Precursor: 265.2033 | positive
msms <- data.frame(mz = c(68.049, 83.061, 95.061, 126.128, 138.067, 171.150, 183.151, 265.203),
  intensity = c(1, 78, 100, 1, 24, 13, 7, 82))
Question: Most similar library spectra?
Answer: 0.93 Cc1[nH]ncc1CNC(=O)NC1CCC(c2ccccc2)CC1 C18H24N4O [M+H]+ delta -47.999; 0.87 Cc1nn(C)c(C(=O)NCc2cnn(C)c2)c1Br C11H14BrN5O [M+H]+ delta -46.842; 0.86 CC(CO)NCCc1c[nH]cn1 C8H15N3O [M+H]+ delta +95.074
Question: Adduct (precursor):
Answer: [M+H]+
Question: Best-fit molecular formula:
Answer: C14H24N4O
Question: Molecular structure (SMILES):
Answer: Cc1n[nH]cc1CNC(=O)NCC1CCC(C)CC1
Question: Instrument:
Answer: Bruker timsTOF Pro 2
Question: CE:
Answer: 20/40/60 eV combined
Question: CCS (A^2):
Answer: 178.2
